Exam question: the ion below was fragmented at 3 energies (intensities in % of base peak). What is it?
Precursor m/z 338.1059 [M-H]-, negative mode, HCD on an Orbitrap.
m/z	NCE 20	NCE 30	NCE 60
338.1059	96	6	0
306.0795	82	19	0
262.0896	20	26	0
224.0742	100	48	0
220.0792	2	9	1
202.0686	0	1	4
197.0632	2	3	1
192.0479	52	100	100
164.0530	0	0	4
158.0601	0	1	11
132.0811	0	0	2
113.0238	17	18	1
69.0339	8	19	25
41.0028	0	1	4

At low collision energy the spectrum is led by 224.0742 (C11H14NO2S-); at high energy, 192.0479 (C10H10NOS-) takes over.
Deduce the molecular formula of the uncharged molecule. C16H21NO5S
Translate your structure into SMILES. c1(C(=O)OC)c(NC(=O)CCCC(=O)O)sc2c1CCCCC2
Chemical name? 5-{[3-(methoxycarbonyl)-5,6,7,8-tetrahydro-4H-cyclohepta[b]thien-2-yl]amino}-5-oxopentanoic acid
